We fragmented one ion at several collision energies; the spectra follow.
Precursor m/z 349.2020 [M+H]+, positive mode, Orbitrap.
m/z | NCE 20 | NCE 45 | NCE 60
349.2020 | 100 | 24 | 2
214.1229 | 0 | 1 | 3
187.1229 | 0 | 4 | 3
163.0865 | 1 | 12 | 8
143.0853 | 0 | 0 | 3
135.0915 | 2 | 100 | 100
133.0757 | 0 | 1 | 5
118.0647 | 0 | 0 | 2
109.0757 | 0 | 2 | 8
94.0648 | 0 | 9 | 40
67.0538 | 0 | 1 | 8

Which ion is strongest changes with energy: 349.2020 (C21H25N4O+) at the low end, 135.0915 (C8H11N2+) at the high end.
FRAGMENTS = 163.0865 C9H11N2O+; 135.0915 C8H11N2+; 94.0648 C6H8N+
FORMULA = C21H24N4O
SMILES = Cc1nc2c([nH]1)CC(C(=O)N1CCC(C#N)(c3ccccc3)CC1)CC2
